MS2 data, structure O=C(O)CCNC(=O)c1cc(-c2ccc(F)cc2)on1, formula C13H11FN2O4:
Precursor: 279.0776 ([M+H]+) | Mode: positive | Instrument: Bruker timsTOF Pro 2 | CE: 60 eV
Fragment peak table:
mz = [75.0222, 83.0311, 95.0304, 101.0389, 101.0409, 107.0272, 107.0343, 109.0462, 121.0464, 123.0205, 123.0247, 132.0364, 134.0402, 149.0572, 190.0288, 190.0324];
int = [9, 6, 63, 8, 15, 9, 5, 6, 13, 14, 100, 8, 91, 5, 20, 5];
ann = ["C6H3+", "", "C6H4F+", "", "", "", "", "C7H6F+", "", "", "", "", "C8H5FN+", "", "", "C10H5FNO2+"]
